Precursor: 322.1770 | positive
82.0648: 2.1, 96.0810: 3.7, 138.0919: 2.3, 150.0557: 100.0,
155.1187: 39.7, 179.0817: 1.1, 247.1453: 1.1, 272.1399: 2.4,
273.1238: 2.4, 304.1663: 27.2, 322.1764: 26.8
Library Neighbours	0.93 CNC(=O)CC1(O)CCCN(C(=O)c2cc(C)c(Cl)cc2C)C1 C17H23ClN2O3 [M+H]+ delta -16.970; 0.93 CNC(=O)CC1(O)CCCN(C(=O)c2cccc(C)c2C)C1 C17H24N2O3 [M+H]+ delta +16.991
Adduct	[M+H]+
Neutral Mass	321.1689
Formula	C16H23N3O4
Fragments	304.1663 C16H22N3O3+, 155.1187 C8H15N2O+, 150.0557 C8H8NO2+, 96.0810 C6H10N+
Smiles	c1(OC)nc(C)ccc1C(=O)N1CCCC(O)(CC(=O)NC)C1
Instrument	Bruker timsTOF Pro 2
Collision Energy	20 eV
Ccs	174.4
